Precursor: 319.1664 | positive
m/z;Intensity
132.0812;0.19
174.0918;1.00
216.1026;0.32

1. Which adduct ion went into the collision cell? [M+H]+
2. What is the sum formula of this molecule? C17H22N2O4
3. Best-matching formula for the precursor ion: C17H23N2O4+
4. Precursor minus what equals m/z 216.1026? C4H9NO2
5. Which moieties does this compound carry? carboxylic acid, amide, benzene ring
6. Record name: 2-[2-(2-acetyl-1,2,3,4-tetrahydroisoquinolin-1-yl)acetamido]butanoic acid
7. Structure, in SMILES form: CCC(NC(=O)CC1c2ccccc2CCN1C(C)=O)C(=O)O
8. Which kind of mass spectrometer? Bruker timsTOF Pro 2
9. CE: 20 eV
10. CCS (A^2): 174.4
